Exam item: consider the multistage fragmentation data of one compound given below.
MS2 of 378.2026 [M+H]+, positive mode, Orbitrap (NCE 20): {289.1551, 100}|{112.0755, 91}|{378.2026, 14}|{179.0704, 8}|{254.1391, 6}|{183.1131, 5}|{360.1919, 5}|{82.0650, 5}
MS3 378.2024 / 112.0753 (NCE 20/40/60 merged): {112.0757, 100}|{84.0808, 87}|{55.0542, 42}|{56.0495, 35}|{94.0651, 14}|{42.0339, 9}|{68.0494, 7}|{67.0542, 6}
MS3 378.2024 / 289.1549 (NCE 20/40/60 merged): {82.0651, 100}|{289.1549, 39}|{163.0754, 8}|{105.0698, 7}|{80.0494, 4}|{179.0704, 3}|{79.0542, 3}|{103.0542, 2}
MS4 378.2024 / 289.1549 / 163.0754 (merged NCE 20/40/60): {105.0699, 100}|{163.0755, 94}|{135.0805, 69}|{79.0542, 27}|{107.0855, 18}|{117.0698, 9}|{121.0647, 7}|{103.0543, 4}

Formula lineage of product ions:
C19H28N3O5+, minus C13H18N2O4 gives C6H10NO+
C19H28N3O5+, minus C3H7NO2 gives C16H21N2O3+, minus C6H10N2O gives C10H11O2+
formula: C19H27N3O5
smiles: COc1cc(C(=O)O)ccc1CCNC(=O)C1CCN(C(=O)N(C)C)CC1
